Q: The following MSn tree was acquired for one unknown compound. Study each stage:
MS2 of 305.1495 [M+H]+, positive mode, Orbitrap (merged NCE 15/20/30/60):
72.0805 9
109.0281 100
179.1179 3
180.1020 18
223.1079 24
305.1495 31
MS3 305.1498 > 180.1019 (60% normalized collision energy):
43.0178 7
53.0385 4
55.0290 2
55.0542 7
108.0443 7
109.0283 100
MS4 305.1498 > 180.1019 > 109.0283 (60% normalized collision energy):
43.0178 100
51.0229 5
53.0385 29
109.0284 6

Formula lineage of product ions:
C16H21N2O4+ -(C6H7NO2)-> C10H14NO2+ -(C4H9N)-> C6H5O2+
{"formula": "C16H20N2O4", "name": "2-methyl-N-{4-[(2-methyl-3-furoyl)amino]butyl}-3-furamide", "smiles": "Cc1occc1C(=O)NCCCCNC(=O)c1ccoc1C"}
